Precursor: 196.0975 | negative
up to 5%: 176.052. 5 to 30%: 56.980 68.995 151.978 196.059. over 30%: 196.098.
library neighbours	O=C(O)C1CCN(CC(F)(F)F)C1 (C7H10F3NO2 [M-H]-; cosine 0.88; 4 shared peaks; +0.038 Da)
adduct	[M-H]-
formula	C10H15NO3
precursor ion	C10H14NO3-
instrument	Orbitrap ID-X
collision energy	NCE 20/45/60 merged
